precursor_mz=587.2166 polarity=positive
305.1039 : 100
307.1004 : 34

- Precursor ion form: [2M+Na]+
- Formula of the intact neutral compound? C14H19ClN2O2
- Which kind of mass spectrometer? Bruker timsTOF Pro 2
- CE: 20 eV
- Collision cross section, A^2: 242.2
